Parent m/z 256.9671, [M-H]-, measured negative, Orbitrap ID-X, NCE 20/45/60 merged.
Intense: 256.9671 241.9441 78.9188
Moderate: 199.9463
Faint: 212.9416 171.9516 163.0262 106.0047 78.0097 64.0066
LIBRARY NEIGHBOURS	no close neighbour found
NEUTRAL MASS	257.9752
FORMULA	C7H7BrN4O2
RDBE	6
SMILES	Cn1c(=O)c2[nH]c(Br)nc2n(C)c1=O
NAME	8-Bromotheophylline
